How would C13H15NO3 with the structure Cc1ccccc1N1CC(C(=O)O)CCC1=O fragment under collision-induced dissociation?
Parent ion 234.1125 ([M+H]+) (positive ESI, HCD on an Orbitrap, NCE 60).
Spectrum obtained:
weak (up to 5%): [53.038 [C4H5+] / 65.038 [C5H5+] / 80.049 [C5H6N+] / 92.062 [C7H8+] / 109.065 / 144.081 [C10H10N+]]
medium (5 to 30%): [55.018 [C3H3O+] / 93.070 [C7H9+] / 118.065 [C8H8N+]]
strong (over 30%): [91.054 [C7H7+] / 120.080 [C8H10N+]]
